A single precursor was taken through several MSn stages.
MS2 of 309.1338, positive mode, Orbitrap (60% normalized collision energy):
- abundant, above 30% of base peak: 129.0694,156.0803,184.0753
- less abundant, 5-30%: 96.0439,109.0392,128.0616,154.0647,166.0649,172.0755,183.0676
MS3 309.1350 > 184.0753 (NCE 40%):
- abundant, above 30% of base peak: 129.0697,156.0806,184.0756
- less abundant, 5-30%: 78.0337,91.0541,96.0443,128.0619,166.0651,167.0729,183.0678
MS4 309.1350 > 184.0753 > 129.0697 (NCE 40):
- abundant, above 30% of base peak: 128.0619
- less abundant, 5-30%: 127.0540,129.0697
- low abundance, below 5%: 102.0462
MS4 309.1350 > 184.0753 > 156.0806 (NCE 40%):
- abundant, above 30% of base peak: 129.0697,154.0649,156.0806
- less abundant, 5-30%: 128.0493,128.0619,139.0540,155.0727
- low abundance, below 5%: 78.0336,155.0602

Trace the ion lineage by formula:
C17H17N4O2+ -(C5H7N3O)-> C12H10NO+ -(C2HNO)-> C10H9+
C17H17N4O2+ -(C5H7N3O)-> C12H10NO+ -(CO)-> C11H10N+
1. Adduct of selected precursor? [M+H]+
2. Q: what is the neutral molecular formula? C17H16N4O2
3. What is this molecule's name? 1-METHYL-N-[(2-PHENOXYPYRIDIN-3-YL)METHYL]-1H-PYRAZOLE-5-CARBOXAMIDE
4. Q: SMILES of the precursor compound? Cn1nccc1C(=O)NCc1cccnc1Oc1ccccc1
